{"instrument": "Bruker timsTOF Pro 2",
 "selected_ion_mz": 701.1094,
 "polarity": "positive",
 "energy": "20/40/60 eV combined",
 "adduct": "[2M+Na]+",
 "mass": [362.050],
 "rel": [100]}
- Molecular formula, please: C15H17NO4S2
- Identify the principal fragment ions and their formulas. 362.050 C15H17NNaO4S2+
